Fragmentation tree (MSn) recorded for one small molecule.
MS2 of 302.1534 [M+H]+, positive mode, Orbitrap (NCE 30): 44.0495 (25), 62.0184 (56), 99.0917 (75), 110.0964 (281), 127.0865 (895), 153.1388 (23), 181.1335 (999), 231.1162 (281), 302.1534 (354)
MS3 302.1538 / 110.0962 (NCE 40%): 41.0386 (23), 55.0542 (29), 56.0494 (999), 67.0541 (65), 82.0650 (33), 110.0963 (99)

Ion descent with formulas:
C13H24N3O3S+, minus C6H12N2O3S gives C7H12N+
Neutral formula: C13H23N3O3S
Proposed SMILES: CN1CCC(N2CCC(NS(=O)(=O)C3CC3)CC2)C1=O
